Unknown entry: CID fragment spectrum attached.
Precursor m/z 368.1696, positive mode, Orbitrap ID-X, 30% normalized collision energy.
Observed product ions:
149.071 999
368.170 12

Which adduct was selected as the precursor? [M+H]+
Give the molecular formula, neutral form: C17H20F3N5O
Top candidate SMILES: O=C(c1cnn2c1CCCC2)N1CCC(n2ccc(C(F)(F)F)n2)CC1
